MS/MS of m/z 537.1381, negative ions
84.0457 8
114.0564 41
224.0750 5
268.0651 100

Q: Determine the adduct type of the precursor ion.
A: [2M-H]-
Q: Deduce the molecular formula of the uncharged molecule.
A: C12H15NO4S
Q: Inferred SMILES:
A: O=C(O)CC(NC(=O)C1CCOC1)c1cccs1
Q: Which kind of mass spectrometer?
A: Bruker timsTOF Pro 2
Q: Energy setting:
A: 20/40/60 eV combined
Q: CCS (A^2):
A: 219.9
